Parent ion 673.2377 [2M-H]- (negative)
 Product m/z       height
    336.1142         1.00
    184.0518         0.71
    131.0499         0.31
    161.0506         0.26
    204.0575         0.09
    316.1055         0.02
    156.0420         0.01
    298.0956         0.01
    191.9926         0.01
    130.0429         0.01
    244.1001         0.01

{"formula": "C19H16FN3O2", "precursor_ion": "C38H31F2N6O4-", "groups": "amide, phenol, benzene ring, pyrazole, aryl fluoride", "name": "3-(2-fluorophenyl)-N-(6-hydroxy-2,3-dihydro-1H-inden-1-yl)-1H-pyrazole-4-carboxamide", "smiles": "c1cc(O)cc2c1CCC2NC(=O)c1c[nH]nc1-c1ccccc1F", "instrument": "Bruker timsTOF Pro 2", "collision_energy": "60 eV", "ccs": "247.9"}
